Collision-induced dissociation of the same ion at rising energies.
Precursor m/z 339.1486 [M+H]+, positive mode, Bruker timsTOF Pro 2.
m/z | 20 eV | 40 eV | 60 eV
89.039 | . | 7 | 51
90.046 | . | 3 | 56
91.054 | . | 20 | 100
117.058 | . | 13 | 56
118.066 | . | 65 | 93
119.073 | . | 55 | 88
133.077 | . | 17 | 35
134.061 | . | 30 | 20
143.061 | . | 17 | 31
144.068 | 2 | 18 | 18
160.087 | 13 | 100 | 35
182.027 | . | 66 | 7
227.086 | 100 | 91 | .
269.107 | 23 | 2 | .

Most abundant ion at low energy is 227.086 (C10H15N2O2S+); at high energy it is 91.054 (C7H7+).
1. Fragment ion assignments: 269.107 C11H17N4O2S+; 227.086 C10H15N2O2S+; 182.027 C8H8NO2S+; 160.087 C9H10N3+; 119.073 C8H9N+; 118.066 C8H8N+; 117.058 C8H7N+; 91.054 C7H7+
2. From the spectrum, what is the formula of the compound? C15H22N4O3S
3. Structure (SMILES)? CCCc1nc(CNc2ccc(C)c(S(=O)(=O)N(C)C)c2)no1
